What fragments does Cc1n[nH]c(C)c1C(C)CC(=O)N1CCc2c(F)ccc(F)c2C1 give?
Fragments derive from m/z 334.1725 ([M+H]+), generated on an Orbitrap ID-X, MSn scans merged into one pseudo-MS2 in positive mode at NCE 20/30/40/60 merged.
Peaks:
123.092 [100] <C7H11N2+>
334.173 [23] <C18H22F2N3O+>
42.034 [16] <C2H4N+>
165.102 [16] <C9H13N2O+>
170.078 [10] <C9H10F2N+>
69.033 [10] <C4H5O+>
67.042 [9] <C4H5N+>
82.065 [5] <C5H8N+>
55.054 [4] <C4H7+>
80.049 [3] <C5H6N+>
153.051 [3] <C9H7F2+>
